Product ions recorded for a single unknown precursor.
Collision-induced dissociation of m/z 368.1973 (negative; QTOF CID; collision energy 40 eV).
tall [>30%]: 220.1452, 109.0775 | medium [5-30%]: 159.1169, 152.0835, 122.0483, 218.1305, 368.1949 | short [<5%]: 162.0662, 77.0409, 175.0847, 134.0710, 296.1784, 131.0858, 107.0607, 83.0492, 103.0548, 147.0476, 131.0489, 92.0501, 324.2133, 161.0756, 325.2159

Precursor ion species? [M-H]-. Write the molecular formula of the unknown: C21H27N3O3. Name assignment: 3-phenyl-3-[1-(1,3,5-trimethyl-1H-pyrazole-4-carbonyl)piperidin-4-yl]propanoic acid. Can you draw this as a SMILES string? Cc1nn(C)c(C)c1C(=O)N1CCC(C(CC(=O)O)c2ccccc2)CC1.
